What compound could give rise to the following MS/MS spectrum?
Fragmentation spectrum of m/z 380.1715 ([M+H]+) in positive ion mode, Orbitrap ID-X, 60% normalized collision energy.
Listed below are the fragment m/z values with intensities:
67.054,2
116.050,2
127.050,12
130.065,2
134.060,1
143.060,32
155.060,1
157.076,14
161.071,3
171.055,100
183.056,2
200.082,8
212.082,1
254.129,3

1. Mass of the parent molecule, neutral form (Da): 379.1644
2. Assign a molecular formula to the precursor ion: C20H22N5O3+
3. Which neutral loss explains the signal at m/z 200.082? C9H12N2O2
4. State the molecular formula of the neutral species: C20H21N5O3
5. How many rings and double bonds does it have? 13
6. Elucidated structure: COc1cnc(OC2CCN(C(=O)c3cccc(-n4cccn4)c3)CC2)nc1
